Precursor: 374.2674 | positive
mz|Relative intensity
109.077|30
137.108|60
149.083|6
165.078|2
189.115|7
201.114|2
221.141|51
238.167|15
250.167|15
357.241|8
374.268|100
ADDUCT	[M+H]+
FORMULA	C19H31N7O
SMILES	CCn1nc(C)c(CN(C)c2cc(N3CC(OC)CC3CN)ncn2)c1C
INSTRUMENT	Bruker timsTOF Pro 2
COLLISION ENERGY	20/40/60 eV combined
CCS	196.5
